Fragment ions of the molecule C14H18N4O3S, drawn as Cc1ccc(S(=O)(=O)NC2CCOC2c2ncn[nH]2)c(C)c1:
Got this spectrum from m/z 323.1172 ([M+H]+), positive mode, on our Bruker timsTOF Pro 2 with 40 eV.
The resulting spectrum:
big peaks (>30%):
105.0700 [C8H9+]
mid-size peaks (5-30%):
77.0383 [C6H5+] 79.0542 103.0542 [C8H7+] 110.0715 [C5H8N3+] 125.0422 [C7H9S+] 137.0823 [C6H9N4+]
small peaks (<5%):
91.0542 [C7H7+] 96.0191 [C3H2N3O+] 120.0558 [C6H6N3+] 123.0665 [C5H7N4+] 135.0672 [C6H7N4+] 136.0748 138.0664 [C6H8N3O+] 178.0977
